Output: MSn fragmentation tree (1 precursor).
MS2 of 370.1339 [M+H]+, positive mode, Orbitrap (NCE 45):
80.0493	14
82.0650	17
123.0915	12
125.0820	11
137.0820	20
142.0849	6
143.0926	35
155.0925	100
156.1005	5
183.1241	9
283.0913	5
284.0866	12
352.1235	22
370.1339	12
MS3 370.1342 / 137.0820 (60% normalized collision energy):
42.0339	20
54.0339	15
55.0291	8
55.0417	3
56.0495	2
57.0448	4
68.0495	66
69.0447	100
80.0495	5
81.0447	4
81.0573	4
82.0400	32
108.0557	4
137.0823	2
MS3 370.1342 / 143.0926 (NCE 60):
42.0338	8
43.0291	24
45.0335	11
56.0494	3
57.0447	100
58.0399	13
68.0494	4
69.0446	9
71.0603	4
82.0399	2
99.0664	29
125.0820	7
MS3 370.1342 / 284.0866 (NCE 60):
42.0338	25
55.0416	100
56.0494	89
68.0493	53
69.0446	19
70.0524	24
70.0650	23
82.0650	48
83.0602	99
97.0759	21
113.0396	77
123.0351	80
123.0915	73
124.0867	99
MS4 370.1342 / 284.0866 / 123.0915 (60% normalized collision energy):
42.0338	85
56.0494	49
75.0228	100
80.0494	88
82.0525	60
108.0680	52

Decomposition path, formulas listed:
C15H21FN5O3S+, minus C9H12FNO3S gives C6H9N4+
C15H21FN5O3S+, minus C10H10FNO2S gives C5H11N4O+
{"formula": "C15H20FN5O3S", "smiles": "CC(O)c1nnc(N2CCN(S(=O)(=O)c3ccc(F)cc3)CC2)n1C"}
